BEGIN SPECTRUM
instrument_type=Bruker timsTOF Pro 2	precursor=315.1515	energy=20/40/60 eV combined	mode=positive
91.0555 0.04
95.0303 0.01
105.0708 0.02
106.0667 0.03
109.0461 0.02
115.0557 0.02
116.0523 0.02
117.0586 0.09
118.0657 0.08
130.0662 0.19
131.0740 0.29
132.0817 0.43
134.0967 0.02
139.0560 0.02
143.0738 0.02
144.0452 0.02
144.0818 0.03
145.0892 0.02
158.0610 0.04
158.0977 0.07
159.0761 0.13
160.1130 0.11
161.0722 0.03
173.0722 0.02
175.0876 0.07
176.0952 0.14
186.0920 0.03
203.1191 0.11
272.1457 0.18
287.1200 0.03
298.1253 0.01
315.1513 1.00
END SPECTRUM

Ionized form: [M+H]+
Monoisotopic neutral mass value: 314.1431
Which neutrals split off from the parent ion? CHNO (isocyanic acid) to 272.1457
Neutral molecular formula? C18H19FN2O2
Structural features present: amide; aniline nitrogen; benzene ring; aryl fluoride
Predicted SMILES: NC(=O)c1cccc2c1CCCN2CCOc1ccccc1F
Name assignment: 1-[2-(2-fluorophenoxy)ethyl]-1,2,3,4-tetrahydroquinoline-5-carboxamide
